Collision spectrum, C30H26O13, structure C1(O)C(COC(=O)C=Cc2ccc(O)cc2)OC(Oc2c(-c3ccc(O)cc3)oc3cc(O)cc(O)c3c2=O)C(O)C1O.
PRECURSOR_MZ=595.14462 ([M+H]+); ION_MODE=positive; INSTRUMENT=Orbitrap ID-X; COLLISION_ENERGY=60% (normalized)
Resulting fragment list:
147.04379 100
119.04883 48
287.05551 28
91.05383 17
81.03313 5
69.03313 2
65.03827 2
85.02801 2
